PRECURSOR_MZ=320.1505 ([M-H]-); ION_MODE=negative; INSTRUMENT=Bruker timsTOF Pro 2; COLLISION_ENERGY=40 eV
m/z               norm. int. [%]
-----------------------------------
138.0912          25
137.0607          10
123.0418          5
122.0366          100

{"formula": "C17H23NO5", "smiles": "COc1cc(C)ccc1OCCC(=O)N1CCCC(C(=O)O)C1", "name": "1-[3-(2-methoxy-4-methylphenoxy)propanoyl]piperidine-3-carboxylic acid"}
